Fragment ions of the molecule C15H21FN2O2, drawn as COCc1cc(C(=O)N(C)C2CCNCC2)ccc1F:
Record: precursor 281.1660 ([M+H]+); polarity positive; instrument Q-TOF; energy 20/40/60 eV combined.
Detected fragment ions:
-----
84.0809|100
167.0507|90
107.0295|81
281.1667|65
137.0401|23
109.0451|17
198.0929|16
81.0136|7
139.0557|7
83.0291|3
166.0663|3
-----
Collision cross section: 170.2
